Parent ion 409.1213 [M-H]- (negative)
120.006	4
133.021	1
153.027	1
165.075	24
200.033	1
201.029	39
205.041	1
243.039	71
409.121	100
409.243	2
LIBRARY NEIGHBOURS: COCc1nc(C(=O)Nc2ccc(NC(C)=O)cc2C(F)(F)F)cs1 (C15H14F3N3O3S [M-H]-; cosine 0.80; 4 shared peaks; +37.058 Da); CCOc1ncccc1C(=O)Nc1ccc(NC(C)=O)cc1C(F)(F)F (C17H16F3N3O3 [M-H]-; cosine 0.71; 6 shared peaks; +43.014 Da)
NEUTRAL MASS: 410.1276
FORMULA: C20H21F3N2O2S
FRAGMENTS: 243.039 C10H6F3N2O2-, 201.029 C8H4F3N2O-, 165.075 C10H13S-
SMILES: CC(=O)Nc1ccc(NC(=O)c2cc3c(s2)CCCCCC3)c(C(F)(F)F)c1
INSTRUMENT: Bruker timsTOF Pro 2
COLLISION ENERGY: 20/40/60 eV combined
CCS: 201.6
